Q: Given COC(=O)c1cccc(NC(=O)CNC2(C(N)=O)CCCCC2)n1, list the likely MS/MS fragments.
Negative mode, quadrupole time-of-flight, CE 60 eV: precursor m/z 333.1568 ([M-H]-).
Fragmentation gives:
strong (>30%): 91.0293 [C5H3N2-] 92.0372 93.0453 [C5H5N2-] 151.0512 [C7H7N2O2-] 181.0985 [C9H13N2O2-]
medium (5-30%): 107.0377 123.0576 [C6H7N2O-] 163.0896 [C9H11N2O-]
weak (<5%): 121.0403 [C6H5N2O-]
CCS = 206.0
